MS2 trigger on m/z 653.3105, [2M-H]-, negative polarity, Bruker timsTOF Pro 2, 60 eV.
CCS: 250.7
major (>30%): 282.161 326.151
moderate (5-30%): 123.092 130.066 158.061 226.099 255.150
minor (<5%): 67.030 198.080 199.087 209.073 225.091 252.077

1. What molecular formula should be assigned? C18H21N3O3
2. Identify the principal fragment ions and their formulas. 326.151 C18H20N3O3-, 282.161 C17H20N3O-, 255.150 C16H19N2O-, 226.099 C13H12N3O-, 158.061 C10H8NO-, 130.066 C9H8N-, 123.092 C7H11N2-
3. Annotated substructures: carboxylic acid; amide; benzene ring; pyrazole
4. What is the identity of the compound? 2-(1-tert-butyl-1H-pyrazole-4-carbonyl)-1,2,3,4-tetrahydroisoquinoline-3-carboxylic acid
5. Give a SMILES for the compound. CC(C)(C)n1cc(C(=O)N2Cc3ccccc3CC2C(=O)O)cn1
